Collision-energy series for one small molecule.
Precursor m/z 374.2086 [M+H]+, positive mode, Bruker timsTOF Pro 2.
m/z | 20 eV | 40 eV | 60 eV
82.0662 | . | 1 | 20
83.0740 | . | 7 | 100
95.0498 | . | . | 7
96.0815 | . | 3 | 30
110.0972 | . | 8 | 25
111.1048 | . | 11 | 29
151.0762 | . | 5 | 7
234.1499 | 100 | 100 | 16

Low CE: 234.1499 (C14H20NO2+) most intense. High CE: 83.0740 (C5H9N+) most intense.
Q: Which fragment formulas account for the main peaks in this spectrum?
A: 234.1499 C14H20NO2+; 111.1048 C7H13N+; 110.0972 C7H12N+; 96.0815 C6H10N+; 83.0740 C5H9N+; 82.0662 C5H8N+
Q: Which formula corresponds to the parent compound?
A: C20H27N3O4
Q: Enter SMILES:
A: COc1ccccc1OCCN1CCCCC1c1nnc(C2CCCO2)o1
